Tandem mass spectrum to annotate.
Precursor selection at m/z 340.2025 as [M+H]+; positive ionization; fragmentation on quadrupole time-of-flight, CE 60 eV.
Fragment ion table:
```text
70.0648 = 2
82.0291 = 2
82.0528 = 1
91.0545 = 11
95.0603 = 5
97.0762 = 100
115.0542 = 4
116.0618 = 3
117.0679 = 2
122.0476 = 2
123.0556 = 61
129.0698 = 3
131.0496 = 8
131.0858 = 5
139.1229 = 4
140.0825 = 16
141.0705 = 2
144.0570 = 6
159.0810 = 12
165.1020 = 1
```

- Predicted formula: C20H25N3O2
- Structure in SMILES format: O=C(NC(C)c1oc2ccccc2c1C)c1c(C)nn(CCC)c1C
